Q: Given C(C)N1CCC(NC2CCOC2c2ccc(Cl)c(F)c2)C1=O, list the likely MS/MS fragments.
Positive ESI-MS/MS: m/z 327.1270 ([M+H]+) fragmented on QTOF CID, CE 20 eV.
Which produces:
297.117, 1.00 "C15H19ClFN2O+"
309.117, 0.80 "C16H19ClFN2O+"
199.033, 0.47 "C10H9ClFO+"
129.103, 0.39 "C6H13N2O+"
327.127, 0.17 "C16H21ClFN2O2+"
197.041, 0.10
143.007, 0.10 "C7H5ClF+"
274.148, 0.07 "C16H19FN2O+"
236.065, 0.05 "C13H12ClFN+"
171.038, 0.04 "C9H9ClF+"
292.090, 0.04 "C16H16ClFNO+"
224.064, 0.04 "C12H12ClFN+"
